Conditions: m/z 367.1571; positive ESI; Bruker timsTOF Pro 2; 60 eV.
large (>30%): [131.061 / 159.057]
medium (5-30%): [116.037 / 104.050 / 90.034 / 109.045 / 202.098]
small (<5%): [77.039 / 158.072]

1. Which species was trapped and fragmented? [M+H]+
2. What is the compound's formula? C20H19FN4O2
3. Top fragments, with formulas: 131.061 C8H7N2+, 116.037 C7H4N2+, 109.045 C7H6F+, 104.050 C7H6N+
4. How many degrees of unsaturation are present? 13
5. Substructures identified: amide; lactam; benzene ring; imidazole; aryl fluoride
6. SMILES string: c12cc(C(=O)NC3CCN(Cc4ccc(F)cc4)C3=O)ccc1n(C)cn2
7. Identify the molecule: N-{1-[(4-fluorophenyl)methyl]-2-oxopyrrolidin-3-yl}-1-methyl-1H-1,3-benzodiazole-5-carboxamide
